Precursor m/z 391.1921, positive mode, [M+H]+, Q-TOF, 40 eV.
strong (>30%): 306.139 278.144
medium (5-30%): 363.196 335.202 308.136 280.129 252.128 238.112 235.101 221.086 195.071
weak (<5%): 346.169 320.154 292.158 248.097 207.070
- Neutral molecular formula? C18H26N6O2S
- What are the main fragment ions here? 363.196 C17H27N6OS+; 335.202 C16H27N6S+; 306.139 C14H20N5OS+; 278.144 C13H20N5S+; 221.086 C10H13N4S+
- List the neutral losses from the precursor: CO (carbon monoxide) to 363.196
- Structural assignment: C1CN(c2nc(N3CCNC(=O)C3CC)nc3c2SCC3)C(CC)C(=O)N1
